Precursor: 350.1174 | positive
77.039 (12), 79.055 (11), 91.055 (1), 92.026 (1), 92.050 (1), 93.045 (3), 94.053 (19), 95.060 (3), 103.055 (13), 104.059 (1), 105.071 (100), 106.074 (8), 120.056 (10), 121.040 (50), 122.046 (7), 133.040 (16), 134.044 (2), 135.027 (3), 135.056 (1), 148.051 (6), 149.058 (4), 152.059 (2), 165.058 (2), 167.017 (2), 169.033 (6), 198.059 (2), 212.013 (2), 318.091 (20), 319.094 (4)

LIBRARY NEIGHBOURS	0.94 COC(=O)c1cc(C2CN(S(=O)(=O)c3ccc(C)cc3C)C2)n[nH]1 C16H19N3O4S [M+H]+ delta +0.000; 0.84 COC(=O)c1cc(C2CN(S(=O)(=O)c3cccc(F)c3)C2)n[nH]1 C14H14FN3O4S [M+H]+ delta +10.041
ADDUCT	[M+H]+
FORMULA	C16H19N3O4S
PRECURSOR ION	C16H20N3O4S+
NEUTRAL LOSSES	CH4O (methanol) to 318.091
SMILES	CCc1ccccc1S(=O)(=O)N1CC(c2cc(C(=O)OC)[nH]n2)C1
NAME	methyl 3-[1-(2-ethylbenzenesulfonyl)azetidin-3-yl]-1H-pyrazole-5-carboxylate
INSTRUMENT	Bruker timsTOF Pro 2
COLLISION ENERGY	40 eV
CCS	183.5
